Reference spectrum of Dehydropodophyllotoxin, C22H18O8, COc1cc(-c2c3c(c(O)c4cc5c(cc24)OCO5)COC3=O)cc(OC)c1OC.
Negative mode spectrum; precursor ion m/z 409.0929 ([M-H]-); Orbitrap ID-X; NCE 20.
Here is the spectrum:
335.0541:2 335.0919:8 349.0713:3 350.0785:20 364.0944:5 382.0689:2 394.0683:2 396.0844:2 409.0919:100
